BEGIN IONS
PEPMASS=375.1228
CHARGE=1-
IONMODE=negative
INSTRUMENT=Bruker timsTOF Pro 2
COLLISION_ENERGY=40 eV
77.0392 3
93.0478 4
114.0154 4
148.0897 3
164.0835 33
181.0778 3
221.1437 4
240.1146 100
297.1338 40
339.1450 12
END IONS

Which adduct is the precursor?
[M+Cl]-
Exact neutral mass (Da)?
340.1535
Major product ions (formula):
297.1338 C16H17N4O2-, 240.1146 C14H14N3O-, 164.0835 C8H10N3O-
Annotate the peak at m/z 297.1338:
C16H17N4O2-
Molecular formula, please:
C18H20N4O3
Substructures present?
amide, benzene ring, pyridine
Structure, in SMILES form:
CC(=O)NCC(=O)NCC(=O)NC(c1ccccc1)c1ccccn1
